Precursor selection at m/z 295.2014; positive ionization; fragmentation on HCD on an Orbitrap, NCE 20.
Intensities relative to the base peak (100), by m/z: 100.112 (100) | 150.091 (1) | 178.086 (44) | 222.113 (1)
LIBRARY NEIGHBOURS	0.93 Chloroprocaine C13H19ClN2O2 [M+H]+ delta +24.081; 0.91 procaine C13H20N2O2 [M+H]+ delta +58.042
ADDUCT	[M+H]+
CANDIDATE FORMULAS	C14H28F2N2S (0.0 ppm), C16H26N2O3 (-0.7 ppm), C10H27N6O2P (+2.8 ppm), C9H26N8OS (-3.1 ppm), C13H27FN2O4 (-4.6 ppm); 7 CHNOPSFCl formulas within 5 ppm
FORMULA	C16H26N2O3
PRECURSOR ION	C16H27N2O3+
FRAGMENTS	178.086 C10H12NO2+; 100.112 C6H14N+
GROUPS	ester; tertiary amine; aniline nitrogen; benzene ring
SMILES	N(CC)(CC)CCOC(=O)c1ccc(N)cc1OCCC
NAME	Propoxycaine
